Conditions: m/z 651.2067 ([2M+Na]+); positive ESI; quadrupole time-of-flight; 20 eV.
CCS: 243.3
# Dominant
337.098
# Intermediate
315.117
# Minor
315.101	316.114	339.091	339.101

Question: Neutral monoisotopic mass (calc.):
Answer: 314.1089
Question: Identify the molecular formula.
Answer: C17H18N2O2S
Question: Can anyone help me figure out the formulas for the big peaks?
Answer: 337.098 C17H18N2NaO2S+
Question: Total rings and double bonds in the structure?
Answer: 10
